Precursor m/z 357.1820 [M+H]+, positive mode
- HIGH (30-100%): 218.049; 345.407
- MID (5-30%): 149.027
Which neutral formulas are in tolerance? C20H24N2O4 (+3.1 ppm), C20H24F4O (-4.5 ppm), C17H26ClFN4O (-9.0 ppm); 58 CHNOPSFCl formulas within 10 ppm
Give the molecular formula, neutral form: C20H24N2O4
Proposed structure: C1=CC2CC1C(C(=O)Nc1ccc(C(=O)NCC(C)C)cc1)C2C(=O)O
Instrument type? Bruker timsTOF Pro 2
CE: stepped 20/40 eV
Collision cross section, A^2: 213.0
